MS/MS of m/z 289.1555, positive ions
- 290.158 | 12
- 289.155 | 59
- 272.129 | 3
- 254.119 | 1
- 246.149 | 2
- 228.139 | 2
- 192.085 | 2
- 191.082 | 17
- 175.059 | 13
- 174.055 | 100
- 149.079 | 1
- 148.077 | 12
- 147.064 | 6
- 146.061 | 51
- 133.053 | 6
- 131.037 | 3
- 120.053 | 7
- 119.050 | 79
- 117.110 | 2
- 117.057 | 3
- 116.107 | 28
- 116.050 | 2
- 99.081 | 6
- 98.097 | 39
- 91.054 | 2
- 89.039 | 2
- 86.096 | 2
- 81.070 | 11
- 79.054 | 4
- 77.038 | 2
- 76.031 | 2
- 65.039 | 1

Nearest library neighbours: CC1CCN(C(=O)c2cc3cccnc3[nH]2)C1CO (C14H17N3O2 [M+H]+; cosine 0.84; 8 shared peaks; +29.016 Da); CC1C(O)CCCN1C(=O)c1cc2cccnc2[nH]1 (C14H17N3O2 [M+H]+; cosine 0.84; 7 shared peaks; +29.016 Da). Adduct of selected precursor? [M+H]+. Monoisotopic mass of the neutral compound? 288.1474. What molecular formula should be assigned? C16H20N2O3. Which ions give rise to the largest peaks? 174.055 C10H8NO2+, 146.061 C9H8NO+, 98.097 C6H12N+. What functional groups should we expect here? amide; methoxy; benzene ring; indole. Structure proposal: COc1ccc2[nH]c(C(=O)NC3CCOC3(C)C)cc2c1. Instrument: Bruker timsTOF Pro 2. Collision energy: 20/40/60 eV combined. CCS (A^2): 170.9.
